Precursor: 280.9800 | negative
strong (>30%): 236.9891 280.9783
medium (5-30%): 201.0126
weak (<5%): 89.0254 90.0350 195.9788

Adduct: [M-H]-
Formula: C11H7ClN2O3S
Fragments: 236.9891 C10H6ClN2OS-; 201.0126 C10H5N2OS-
Smiles: O=C(O)c1cc(Cl)cc(NC(=O)c2cscn2)c1
Name: 3-chloro-5-(1,3-thiazole-4-amido)benzoic acid
Instrument: Bruker timsTOF Pro 2
Collision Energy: 20/40 eV combined
